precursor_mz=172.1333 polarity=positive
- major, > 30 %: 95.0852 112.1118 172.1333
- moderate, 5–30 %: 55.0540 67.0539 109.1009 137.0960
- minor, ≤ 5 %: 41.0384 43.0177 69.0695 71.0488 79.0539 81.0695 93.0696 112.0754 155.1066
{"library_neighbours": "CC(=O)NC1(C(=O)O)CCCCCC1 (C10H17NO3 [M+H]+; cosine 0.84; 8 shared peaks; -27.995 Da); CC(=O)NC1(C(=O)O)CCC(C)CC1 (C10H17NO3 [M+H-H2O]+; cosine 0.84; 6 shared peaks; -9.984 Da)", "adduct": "[M+H]+", "formula": "C9H17NO2", "fragments": "137.0960 C9H13O+, 112.1118 C7H14N+, 109.1009 C8H13+, 95.0852 C7H11+, 93.0696 C7H9+, 67.0539 C5H7+, 55.0540 C4H7+, 43.0177 C2H3O+", "neutral_losses": "C2H4O2 (acetic acid) to 112.1118", "groups": "carboxylic acid; secondary amine; pyrrolidine", "smiles": "CC1(C)CCC(C)(CC(=O)O)N1", "instrument": "Orbitrap ID-X", "collision_energy": "merged NCE 20/30/60"}
